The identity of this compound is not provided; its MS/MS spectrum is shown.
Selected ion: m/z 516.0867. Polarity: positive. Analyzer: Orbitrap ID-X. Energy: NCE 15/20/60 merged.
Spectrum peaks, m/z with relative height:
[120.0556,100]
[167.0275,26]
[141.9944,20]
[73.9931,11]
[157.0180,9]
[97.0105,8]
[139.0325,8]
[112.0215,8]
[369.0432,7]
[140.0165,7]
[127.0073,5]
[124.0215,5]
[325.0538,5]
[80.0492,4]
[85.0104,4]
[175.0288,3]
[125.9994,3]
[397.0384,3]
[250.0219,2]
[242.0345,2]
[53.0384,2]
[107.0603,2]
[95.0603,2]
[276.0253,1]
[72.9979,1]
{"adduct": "[M]+", "formula": "C19H18N9O5S2+", "smiles": "CON=C(C(=O)NC1C(=O)N2C(C(=O)O)=C(C[n+]3ccn4ncccc43)CSC12)c1nsc(N)n1", "name": "Cefozopran"}
